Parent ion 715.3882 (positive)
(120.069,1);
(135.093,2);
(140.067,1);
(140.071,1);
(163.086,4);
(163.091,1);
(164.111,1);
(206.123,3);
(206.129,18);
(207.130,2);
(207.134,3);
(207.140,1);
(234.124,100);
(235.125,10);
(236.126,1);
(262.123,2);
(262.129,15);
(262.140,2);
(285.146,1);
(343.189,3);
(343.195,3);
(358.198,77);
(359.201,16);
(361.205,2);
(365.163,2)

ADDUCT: [2M+H]+
NEUTRAL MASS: 357.1913
FORMULA: C17H23N7O2
SMILES: CCN1C(=O)CC(C(=O)N2CCn3ncnc3C2)C1c1cnn(C)c1C
INSTRUMENT: Bruker timsTOF Pro 2
COLLISION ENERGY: 20/40/60 eV combined
CCS: 269.2
